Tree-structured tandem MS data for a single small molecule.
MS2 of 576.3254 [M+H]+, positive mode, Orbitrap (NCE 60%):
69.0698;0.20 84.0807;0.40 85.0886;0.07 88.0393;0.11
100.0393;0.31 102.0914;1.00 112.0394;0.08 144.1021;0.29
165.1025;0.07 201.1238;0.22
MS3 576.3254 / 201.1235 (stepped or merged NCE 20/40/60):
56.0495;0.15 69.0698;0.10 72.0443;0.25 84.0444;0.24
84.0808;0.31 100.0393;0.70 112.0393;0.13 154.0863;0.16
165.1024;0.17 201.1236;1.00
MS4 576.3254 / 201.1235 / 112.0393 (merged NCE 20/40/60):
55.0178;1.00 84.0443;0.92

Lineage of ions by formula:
C25H46N5O10+, minus C16H29N3O7 gives C9H17N2O3+, minus C4H11NO gives C5H6NO2+
Provide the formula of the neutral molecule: C25H45N5O10
Which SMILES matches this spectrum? CC(=O)N(O)CCCCCNC(=O)CCC(=O)N(O)CCCCCNC(=O)CCC(=O)N(O)CCCCC(=O)O
Which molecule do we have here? MFO-1
